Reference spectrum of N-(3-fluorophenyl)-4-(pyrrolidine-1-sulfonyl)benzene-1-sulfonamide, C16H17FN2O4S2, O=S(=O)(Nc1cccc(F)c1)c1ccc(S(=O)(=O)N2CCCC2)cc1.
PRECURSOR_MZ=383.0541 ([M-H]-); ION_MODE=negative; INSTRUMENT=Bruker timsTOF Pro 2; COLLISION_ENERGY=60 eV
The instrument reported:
mass, INTENSITY, annotation
89.028, 7.2, 
90.035, 2.4, C6H4N-
109.034, 50.6, 
110.042, 45.1, C6H5FN-
165.059, 2.3, 
172.995, 15.6, 
184.057, 10.2, 
185.065, 33.8, 
201.060, 5.7, 
249.027, 100.0, 
Collision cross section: 178.4
